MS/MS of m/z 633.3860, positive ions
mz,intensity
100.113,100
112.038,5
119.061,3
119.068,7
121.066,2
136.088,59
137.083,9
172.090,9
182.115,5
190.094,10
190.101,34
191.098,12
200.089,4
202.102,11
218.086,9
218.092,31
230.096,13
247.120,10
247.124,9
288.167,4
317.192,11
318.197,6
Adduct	[2M+H]+
Formula	C17H24N4O2
Smiles	CCC(CC)N1CC(C(=O)Nc2nccnc2C2CC2)CC1=O
Instrument	Bruker timsTOF Pro 2
Collision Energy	60 eV
Ccs	262.2
